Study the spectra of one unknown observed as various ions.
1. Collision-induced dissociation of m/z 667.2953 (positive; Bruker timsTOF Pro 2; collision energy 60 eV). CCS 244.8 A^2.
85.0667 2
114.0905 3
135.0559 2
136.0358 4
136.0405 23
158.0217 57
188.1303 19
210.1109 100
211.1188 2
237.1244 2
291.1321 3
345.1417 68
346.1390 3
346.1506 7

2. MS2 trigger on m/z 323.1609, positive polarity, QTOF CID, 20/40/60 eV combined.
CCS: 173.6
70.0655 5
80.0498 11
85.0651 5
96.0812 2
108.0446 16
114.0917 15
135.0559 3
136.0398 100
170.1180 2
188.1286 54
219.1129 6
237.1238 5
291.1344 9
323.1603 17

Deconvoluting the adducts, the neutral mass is 322.1530 from 667.2953 as [2M+Na]+, 322.1536 from 323.1609 as [M+H]+.
What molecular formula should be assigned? C16H22N2O5. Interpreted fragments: from the [M+H]+ precursor, 188.1286 C9H18NO3+; 136.0398 C7H6NO2+; 114.0917 C6H12NO+; 108.0446 C6H6NO+; 80.0498 C5H6N+. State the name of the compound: methyl 3-[1-(6-methyl-2-oxo-1,2-dihydropyridin-3-yl)-N-[(oxolan-2-yl)methyl]formamido]propanoate. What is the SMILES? COC(=O)CCN(CC1CCCO1)C(=O)c1ccc(C)[nH]c1=O.
